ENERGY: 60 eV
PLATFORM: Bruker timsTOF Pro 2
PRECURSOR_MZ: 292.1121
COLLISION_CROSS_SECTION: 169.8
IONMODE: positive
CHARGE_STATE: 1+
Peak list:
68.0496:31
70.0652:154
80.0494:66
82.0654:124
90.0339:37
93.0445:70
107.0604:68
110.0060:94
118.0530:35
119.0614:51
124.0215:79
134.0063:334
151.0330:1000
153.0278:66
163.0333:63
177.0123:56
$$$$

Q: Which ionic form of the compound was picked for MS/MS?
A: [M+H]+
Q: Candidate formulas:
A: C14H17N3O2S (+2.3 ppm), C13H19ClFNO3 (+3.7 ppm), C10H17N3O7 (-6.3 ppm), C6H16ClF2N7O2 (+9.0 ppm); 35 CHNOPSFCl formulas within 10 ppm
Q: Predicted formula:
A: C14H17N3O2S
Q: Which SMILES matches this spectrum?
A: C1CN(C(=O)OC)CCC1Nc1ccnc2ccsc12
